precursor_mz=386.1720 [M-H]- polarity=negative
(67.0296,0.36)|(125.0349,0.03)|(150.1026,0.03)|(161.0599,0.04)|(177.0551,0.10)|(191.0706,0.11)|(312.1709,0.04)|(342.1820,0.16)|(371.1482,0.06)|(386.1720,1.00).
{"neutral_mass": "387.1794", "formula": "C20H25N3O5", "fragments": "342.1820 C19H24N3O3-, 191.0706 C11H11O3-, 67.0296 C3H3N2-", "neutral_losses": "CO2 (carbon dioxide) to 342.1820", "groups": "carboxylic acid, amide, methoxy, benzene ring, piperidine, pyrazole", "smiles": "COc1cccc(CCC(=O)N2CCC(n3cc(C(=O)O)cn3)CC2)c1OC", "instrument": "Orbitrap ID-X", "collision_energy": "NCE 20"}
